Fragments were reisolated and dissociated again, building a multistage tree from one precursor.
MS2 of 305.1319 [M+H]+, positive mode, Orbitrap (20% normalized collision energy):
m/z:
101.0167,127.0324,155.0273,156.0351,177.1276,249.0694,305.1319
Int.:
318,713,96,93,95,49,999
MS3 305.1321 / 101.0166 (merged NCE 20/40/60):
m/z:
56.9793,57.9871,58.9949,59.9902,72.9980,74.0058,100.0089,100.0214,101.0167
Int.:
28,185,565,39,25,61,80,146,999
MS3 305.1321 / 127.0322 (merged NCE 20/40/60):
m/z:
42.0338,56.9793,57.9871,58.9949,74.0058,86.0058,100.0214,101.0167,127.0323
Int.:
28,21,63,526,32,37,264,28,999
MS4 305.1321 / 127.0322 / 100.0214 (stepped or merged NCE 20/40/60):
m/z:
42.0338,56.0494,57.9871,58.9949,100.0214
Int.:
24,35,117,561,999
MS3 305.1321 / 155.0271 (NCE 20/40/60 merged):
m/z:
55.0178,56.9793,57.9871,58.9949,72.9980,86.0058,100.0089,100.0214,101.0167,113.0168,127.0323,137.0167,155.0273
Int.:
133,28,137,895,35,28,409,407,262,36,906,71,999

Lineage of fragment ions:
C16H21N2O2S+, minus C13H16O2 gives C3H5N2S+
C16H21N2O2S+, minus C11H14O2 gives C5H7N2S+, minus CHN gives C4H6NS+
C16H21N2O2S+, minus C10H14O gives C6H7N2OS+
Formula	C16H20N2O2S
Smiles	CC(Oc1ccc(C(C)(C)C)cc1)C(=O)Nc1nccs1
